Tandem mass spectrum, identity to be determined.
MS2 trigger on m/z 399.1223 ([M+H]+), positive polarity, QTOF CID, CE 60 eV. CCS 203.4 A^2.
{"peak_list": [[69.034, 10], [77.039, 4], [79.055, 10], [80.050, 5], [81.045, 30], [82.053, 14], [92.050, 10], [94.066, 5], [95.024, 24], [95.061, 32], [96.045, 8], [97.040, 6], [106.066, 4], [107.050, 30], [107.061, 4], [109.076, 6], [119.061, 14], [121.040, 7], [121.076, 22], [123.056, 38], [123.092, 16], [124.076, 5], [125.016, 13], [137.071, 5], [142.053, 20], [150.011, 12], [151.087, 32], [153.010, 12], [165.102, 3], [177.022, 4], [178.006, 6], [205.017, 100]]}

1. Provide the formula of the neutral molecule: C20H19ClN4O3
2. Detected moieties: benzene ring, furan, pyrazole, aryl chloride
3. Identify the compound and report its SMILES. CCn1nccc1C1OCCC1c1nc(-c2cc3cc(Cl)cc(C)c3o2)no1
